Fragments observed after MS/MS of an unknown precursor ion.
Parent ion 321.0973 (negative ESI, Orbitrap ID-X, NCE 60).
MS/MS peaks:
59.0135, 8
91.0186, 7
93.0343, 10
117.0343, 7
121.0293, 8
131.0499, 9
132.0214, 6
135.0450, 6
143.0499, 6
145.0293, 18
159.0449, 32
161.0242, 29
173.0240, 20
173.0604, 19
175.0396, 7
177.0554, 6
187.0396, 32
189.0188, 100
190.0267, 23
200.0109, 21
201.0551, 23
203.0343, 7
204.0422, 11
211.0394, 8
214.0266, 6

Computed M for [M-H]-: 321.0973 + 1.0073 = 322.1046
Filtering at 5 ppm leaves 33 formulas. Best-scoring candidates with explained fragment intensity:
C8H21F2N4O3PS +1.8 ppm, 68%
C16H18O7 -2.1 ppm, 98%
C9H15FN6O6 +2.7 ppm, 89%
C7H17F3N6O3S +3.4 ppm, 94%
C16H18O7 explains the most fragment signal, so it is taken as the formula (-2.1 ppm, 8 rings plus double bonds).
Assigned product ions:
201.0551 C12H9O3-, loss of C4H8O4
200.0109 C11H4O4-, loss of C5H13O3
190.0267 C10H6O4-, loss of C6H11O3
189.0188 C10H5O4-, loss of C6H12O3
187.0396 C11H7O3-, loss of C5H10O4
161.0242 C9H5O3-, loss of C7H12O4
159.0449 C10H7O2-, loss of C6H10O5
NP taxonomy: Polyketides / Naphthalenes / Naphthoquinones
In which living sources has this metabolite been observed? Streptomyces hebeiensis
All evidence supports C16H18O7 with the connectivity CC1OC(CCO)CC2(O)C(=O)c3cccc(O)c3C(=O)C12O.
